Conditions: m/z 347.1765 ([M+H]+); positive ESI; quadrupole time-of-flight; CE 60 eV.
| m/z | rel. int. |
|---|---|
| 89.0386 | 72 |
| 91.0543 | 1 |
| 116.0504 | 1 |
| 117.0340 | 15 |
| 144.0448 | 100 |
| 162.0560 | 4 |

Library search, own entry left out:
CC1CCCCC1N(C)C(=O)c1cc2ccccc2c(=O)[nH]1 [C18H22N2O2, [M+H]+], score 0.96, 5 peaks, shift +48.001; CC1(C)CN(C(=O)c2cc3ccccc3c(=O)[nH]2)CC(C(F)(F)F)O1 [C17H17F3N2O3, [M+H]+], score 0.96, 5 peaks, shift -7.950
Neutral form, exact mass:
346.1681
Molecular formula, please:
C22H22N2O2
Which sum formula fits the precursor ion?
C22H23N2O2+
Which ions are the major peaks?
144.0448 C9H6NO+, 89.0386 C7H5+
Molecular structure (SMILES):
O=C(c1cc2ccccc2c(=O)[nH]1)N1CCCC(c2ccccc2)CC1
